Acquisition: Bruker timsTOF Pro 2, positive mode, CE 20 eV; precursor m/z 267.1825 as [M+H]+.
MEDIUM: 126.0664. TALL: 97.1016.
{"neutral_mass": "266.1743", "precursor_ion": "C13H23N4O2+", "fragments": "126.0664 C5H8N3O+; 97.1016 C7H13+", "formula": "C13H22N4O2", "rdbe": "5", "groups": "amide", "smiles": "CCC1(C(=O)NCc2nc(N(C)C)no2)CCCC1", "name": "N-{[3-(dimethylamino)-1,2,4-oxadiazol-5-yl]methyl}-1-ethylcyclopentane-1-carboxamide"}
